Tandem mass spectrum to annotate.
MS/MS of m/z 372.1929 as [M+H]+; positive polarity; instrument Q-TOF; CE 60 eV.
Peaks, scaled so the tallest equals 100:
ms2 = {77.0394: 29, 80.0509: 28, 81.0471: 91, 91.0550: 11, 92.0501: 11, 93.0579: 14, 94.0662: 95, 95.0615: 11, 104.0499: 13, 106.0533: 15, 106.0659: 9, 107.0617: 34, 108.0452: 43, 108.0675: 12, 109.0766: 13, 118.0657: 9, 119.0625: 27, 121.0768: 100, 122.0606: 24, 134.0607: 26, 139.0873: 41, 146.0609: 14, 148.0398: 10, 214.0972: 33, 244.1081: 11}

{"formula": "C20H25N3O4", "name": "(2S,3S)-N-[4-(oxetan-3-yloxy)phenyl]-2-[1-(propan-2-yl)-1H-pyrazol-4-yl]oxolane-3-carboxamide", "smiles": "n1cc(C2OCCC2C(=O)Nc2ccc(OC3COC3)cc2)cn1C(C)C"}
